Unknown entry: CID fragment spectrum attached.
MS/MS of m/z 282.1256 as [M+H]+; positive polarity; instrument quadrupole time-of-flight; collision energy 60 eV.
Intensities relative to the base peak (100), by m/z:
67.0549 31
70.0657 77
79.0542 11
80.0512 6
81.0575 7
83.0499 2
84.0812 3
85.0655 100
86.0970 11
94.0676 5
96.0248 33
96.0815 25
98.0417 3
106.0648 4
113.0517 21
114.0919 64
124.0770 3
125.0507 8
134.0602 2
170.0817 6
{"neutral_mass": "281.1176", "precursor_ion": "C13H17FN3O3+", "fragments": "114.0919 C6H12NO+, 85.0655 C5H9O+, 70.0657 C4H8N+", "formula": "C13H16FN3O3", "rdbe": "7", "groups": "amide; lactam; alcohol; pyridine; aryl fluoride", "smiles": "O=C(CN1CCCCC(O)C1=O)Nc1ccc(F)cn1"}
